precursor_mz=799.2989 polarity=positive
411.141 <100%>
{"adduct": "[2M+Na]+", "neutral_mass": "388.1535", "formula": "C22H20N4O3", "instrument": "Bruker timsTOF Pro 2", "collision_energy": "20 eV", "ccs": "274.2"}
